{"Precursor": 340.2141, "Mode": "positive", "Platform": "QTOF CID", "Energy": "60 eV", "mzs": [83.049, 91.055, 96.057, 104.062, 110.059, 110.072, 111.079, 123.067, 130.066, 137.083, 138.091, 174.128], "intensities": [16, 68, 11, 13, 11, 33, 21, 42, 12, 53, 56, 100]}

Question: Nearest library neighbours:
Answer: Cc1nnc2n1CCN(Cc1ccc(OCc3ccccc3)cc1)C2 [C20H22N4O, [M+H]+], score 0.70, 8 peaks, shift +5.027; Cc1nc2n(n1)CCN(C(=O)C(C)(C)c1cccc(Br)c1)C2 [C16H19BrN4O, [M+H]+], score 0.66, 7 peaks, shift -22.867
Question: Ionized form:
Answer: [M+H]+
Question: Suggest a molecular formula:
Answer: C19H25N5O
Question: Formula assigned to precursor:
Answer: C19H26N5O+
Question: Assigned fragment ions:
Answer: 174.128 C12H16N+, 138.091 C8H12NO+, 91.055 C7H7+
Question: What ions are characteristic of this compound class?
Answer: 91.055 = benzyl/tropylium
Question: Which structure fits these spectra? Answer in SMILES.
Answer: Cc1nnc2n1CCN(C(C(=O)N1CCCCC1)c1ccccc1)C2
